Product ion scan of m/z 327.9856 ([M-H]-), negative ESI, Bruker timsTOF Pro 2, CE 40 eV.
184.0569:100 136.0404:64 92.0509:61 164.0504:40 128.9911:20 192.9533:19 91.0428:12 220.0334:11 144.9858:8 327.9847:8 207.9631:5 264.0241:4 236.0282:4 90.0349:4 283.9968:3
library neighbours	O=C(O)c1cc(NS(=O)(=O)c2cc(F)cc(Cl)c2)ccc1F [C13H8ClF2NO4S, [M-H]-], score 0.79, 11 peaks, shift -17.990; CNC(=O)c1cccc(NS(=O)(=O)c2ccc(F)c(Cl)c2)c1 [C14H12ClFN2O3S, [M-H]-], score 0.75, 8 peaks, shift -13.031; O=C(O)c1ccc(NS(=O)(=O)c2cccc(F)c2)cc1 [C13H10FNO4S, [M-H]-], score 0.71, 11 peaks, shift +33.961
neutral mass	328.9925
candidate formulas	C11H3ClF3N5O2 (+0.4 ppm), C13H9ClFNO4S (+1.2 ppm), C10H7N3O8S (-7.6 ppm), C9H5FN5O6P (-9.9 ppm); 86 CHNOPSFCl formulas within 10 ppm
formula	C13H9ClFNO4S
name	3-(2-chloro-5-fluorobenzenesulfonamido)benzoic acid
smiles	O=C(O)c1cccc(NS(=O)(=O)c2cc(F)ccc2Cl)c1
